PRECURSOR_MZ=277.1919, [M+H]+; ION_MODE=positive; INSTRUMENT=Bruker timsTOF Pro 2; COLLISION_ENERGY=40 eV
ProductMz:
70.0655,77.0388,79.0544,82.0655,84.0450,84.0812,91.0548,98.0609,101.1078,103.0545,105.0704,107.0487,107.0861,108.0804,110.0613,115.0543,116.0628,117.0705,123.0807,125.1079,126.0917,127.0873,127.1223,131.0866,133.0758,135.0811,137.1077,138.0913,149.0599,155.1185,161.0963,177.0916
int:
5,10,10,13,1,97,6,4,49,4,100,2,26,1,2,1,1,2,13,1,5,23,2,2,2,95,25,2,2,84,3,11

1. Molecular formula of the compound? C16H24N2O2
2. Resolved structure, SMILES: Cc1ccc(OCCC(=O)N2CCC(CN)C2)cc1C
